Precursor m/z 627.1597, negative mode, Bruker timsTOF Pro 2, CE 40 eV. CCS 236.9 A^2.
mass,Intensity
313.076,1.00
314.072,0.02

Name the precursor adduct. [2M-H]-
Neutral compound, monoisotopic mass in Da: 314.0833
What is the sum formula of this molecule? C14H16ClFN2O3
Which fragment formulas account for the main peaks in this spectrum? 313.076 C14H15ClFN2O3-
